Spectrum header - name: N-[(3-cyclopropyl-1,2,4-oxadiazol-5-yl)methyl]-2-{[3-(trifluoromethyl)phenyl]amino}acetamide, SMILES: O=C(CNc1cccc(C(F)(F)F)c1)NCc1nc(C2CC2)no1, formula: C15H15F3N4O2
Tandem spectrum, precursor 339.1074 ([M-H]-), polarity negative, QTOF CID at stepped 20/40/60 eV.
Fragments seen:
71.026 = 29%; 99.021 = 58%; 111.020 = 70%; 145.027 = 34%; 217.060 = 54%
229.060 = 63%; 272.066 = 63%; 339.108 = 100%
